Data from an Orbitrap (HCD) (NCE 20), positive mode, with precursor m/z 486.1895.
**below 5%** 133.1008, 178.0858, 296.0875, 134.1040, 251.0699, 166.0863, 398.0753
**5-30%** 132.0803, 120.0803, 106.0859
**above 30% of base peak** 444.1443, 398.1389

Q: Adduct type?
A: [M+H]+
Q: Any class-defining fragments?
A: 120.0803 = phenylalanine immonium
Q: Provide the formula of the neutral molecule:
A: C29H27NO6
Q: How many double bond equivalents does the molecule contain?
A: 17
Q: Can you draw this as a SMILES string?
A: CC(C)OC(=O)C(Cc1ccccc1)NC(=O)COc1ccc2c(-c3ccccc3)cc(=O)oc2c1
Q: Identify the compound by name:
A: EiM07-30168
